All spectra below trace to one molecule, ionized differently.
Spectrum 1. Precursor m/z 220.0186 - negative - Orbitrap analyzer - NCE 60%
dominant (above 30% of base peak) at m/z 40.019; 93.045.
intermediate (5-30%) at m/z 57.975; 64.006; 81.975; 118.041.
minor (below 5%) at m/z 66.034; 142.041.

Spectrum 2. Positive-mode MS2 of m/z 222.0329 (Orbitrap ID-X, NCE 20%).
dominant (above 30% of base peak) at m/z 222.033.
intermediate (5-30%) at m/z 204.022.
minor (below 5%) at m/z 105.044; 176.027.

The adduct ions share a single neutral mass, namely 221.0259 from 220.0186 as [M-H]-; 221.0256 from 222.0329 as [M+H]+.
{"formula": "C9H7N3O2S", "fragments": "from the [M-H]- precursor, 93.045 C5H5N2-, 81.975 C3NS-", "smiles": "c1ccc(Nc2nc(C(=O)O)cs2)nc1"}
